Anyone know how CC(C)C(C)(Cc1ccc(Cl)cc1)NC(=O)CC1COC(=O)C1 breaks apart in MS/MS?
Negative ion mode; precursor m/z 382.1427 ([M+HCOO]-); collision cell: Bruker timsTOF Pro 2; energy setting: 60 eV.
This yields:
strong (>30%): 125.016 [C7H6Cl-] 98.060 [C5H8NO-]
medium (5-30%): 196.098 [C10H14NO3-] 82.031 [C4H4NO-]
Collision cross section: 188.4
